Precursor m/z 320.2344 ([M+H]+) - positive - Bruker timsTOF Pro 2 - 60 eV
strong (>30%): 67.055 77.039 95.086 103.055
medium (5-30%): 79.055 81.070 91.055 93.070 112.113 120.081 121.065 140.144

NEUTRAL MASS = 319.2260
PRECURSOR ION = C18H30N3O2+
DIAGNOSTIC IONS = 91.055 = benzyl/tropylium, 77.039 = phenyl
FORMULA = C18H29N3O2
RDBE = 6
GROUPS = alcohol, tertiary amine, urea, benzene ring
SMILES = CN(C)CC1(CNC(=O)NC(CO)c2ccccc2)CCCC1
